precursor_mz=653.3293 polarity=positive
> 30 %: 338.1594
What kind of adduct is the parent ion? [2M+Na]+
Elemental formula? C16H21N5O2
Annotate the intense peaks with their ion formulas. 338.1594 C16H21N5NaO2+
Structure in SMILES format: Cc1cc(C#N)nc(N2CCCC(O)(C(=O)N3CCCC3)C2)n1
Which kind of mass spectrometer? Bruker timsTOF Pro 2
Energy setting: 20/40/60 eV combined
CCS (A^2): 243.2
